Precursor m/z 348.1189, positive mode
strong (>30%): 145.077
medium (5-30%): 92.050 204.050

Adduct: [M+H]+
Neutral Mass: 347.1106
Candidate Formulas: C9H23ClN5O5P (-2.6 ppm), C15H12F3N7 (+2.9 ppm), C12H19ClFN7S (+6.1 ppm), C12H18F5N3OS (+7.3 ppm), C12H21N5O3S2 (+8.8 ppm); 77 CHNOPSFCl formulas within 10 ppm
Formula: C15H12F3N7
Rdbe: 12
Smiles: c1(C(C)Nc2cc(C(F)(F)F)nc3ncnn23)nc2ccccc2[nH]1
Name: N-[1-(1H-1,3-benzodiazol-2-yl)ethyl]-5-(trifluoromethyl)-[1,2,4]triazolo[1,5-a]pyrimidin-7-amine
Instrument: Bruker timsTOF Pro 2
Collision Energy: 40 eV
Ccs: 181.0
